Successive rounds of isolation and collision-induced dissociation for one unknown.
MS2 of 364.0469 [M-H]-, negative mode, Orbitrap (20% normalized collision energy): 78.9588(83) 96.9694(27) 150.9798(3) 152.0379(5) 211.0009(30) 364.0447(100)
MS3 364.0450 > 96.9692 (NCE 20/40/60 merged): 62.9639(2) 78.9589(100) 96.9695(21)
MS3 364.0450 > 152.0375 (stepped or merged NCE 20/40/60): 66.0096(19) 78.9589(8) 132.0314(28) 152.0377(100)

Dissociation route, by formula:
C10H12FN5O7P- -(C10H10FN5O3)-> H2O4P-
C10H12FN5O7P- -(C5H9O7P)-> C5H3FN5-
- Top-ranked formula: C10H13FN5O7P
- What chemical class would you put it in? Purine ribonucleotides
- In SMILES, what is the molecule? Nc1nc(F)nc2c1ncn2C1OC(COP(=O)(O)O)C(O)C1O
- Compound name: fludarabine phosphate
